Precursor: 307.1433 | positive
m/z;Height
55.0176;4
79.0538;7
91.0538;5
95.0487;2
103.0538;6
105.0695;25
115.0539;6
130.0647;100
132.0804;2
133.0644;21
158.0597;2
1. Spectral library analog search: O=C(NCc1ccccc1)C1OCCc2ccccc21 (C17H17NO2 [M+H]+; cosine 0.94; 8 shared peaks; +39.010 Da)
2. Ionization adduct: [M+H]+
3. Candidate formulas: C19H18N2O2 (-2.6 ppm), C10H20FN6O2P (-3.0 ppm), C12H23F4O2P (-3.8 ppm); 16 CHNOPSFCl formulas within 5 ppm
4. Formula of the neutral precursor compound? C19H18N2O2
5. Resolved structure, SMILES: OC1Cc2ccccc2C1NC(=O)Cc1c[nH]c2ccccc12
6. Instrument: Orbitrap ID-X
7. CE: 60% (normalized)
